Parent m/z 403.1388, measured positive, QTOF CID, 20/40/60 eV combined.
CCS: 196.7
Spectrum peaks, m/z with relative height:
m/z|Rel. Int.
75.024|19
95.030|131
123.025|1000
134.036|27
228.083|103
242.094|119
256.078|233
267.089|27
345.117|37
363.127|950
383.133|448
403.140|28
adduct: [M+H]+
formula: C20H17F3N4O2
smiles: Cc1ccc(C(=O)Nc2c(C(F)F)n[nH]c2C)cc1NC(=O)c1ccccc1F
